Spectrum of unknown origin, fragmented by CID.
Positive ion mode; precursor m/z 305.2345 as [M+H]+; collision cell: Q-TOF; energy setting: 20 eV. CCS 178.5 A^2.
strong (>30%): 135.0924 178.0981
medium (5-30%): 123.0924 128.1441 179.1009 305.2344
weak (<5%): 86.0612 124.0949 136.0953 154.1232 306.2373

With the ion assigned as [M+H]+, the free molecule has mass 305.2345 - 1.0073 = 304.2272.
Against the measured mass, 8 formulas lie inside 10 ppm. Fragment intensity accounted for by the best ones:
C14H29FN4O2 -0.8 ppm, 5%
C15H33N2O2P -2.4 ppm, 5%
C17H28N4O +3.0 ppm, 92%
C10H25FN10 +8.1 ppm, 15%
C14H32N4OS -8.1 ppm, 5%
Fragment-based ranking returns C17H28N4O; error = +3.0 ppm, RDBE = 6.
Going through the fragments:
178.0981 C9H12N3O+, loss of C8H17N
154.1232 C9H16NO+, loss of C8H13N3
135.0924 C8H11N2+, loss of C9H18N2O
128.1441 C8H18N+, loss of C9H11N3O
123.0924 C7H11N2+, loss of C10H18N2O
Fragment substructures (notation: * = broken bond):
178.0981 *C(=O)NCc1cccnc1N(C)C
154.1232 *C(=O)N(CC1CCC1)C(C)C
135.0924 *Cc1cccnc1N(C)C
128.1441 *N(CC1CCC1)C(C)C
Taken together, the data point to CC(C)N(CC1CCC1)C(=O)NCc1cccnc1N(C)C (C17H28N4O).
